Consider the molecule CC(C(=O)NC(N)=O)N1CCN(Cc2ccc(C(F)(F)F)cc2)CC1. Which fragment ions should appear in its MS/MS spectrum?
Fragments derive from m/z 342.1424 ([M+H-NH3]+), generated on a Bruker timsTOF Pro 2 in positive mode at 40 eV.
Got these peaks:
+++ (above 30% of base peak): 84.0809 [C5H10N+] 159.0423 [C8H6F3+] 214.0851 271.1421 [C14H18F3N2+]. ++ (5-30%): 97.0762 [C5H9N2+] 112.0999 [C6H12N2+] 113.1082 [C6H13N2+] 202.0859.
CCS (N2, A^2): 179.5
